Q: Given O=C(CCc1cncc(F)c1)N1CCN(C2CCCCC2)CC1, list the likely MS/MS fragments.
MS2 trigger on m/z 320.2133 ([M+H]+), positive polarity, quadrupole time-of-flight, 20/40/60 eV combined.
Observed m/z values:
83.0856 5 C6H11+
85.0763 2 C4H9N2+
87.0918 38 C4H11N2+
124.0559 17 C7H7FN+
152.0505 4 C8H7FNO+
169.1701 2 C10H21N2+
195.0929 4 C10H12FN2O+
221.1087 5 C12H14FN2O+
238.1354 27 C12H17FN3O+
277.1703 3 C16H22FN2O+
320.2140 100 C18H27FN3O+
